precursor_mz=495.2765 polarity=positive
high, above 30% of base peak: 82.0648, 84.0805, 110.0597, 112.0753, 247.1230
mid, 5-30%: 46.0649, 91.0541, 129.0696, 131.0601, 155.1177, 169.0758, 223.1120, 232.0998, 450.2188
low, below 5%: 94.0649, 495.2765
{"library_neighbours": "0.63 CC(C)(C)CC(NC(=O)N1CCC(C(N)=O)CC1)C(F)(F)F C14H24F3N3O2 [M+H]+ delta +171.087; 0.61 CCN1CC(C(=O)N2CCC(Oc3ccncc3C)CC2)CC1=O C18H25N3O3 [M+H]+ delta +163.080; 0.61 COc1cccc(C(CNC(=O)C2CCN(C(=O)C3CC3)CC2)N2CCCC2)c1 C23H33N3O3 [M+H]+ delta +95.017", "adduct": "[M+H]+", "candidate_formulas": "C22H43ClN4O4S (-0.3 ppm), C31H34N4O2 (+2.1 ppm), C21H40FN4O6P (+4.6 ppm); 82 CHNOPSFCl formulas within 5 ppm", "formula": "C31H34N4O2", "fragments": "247.1230 C17H15N2+, 169.0758 C11H9N2+, 129.0696 C10H9+, 112.0753 C6H10NO+, 110.0597 C6H8NO+, 84.0805 C5H10N+, 82.0648 C5H8N+, 46.0649 C2H8N+", "smiles": "C(=C(CC)c1ccccc1)(c1ccc(OCCNCC=CC(=O)N(C)C)cc1)c1ccc2[nH]ncc2c1", "instrument": "Orbitrap ID-X", "collision_energy": "NCE 20/30/60 merged"}
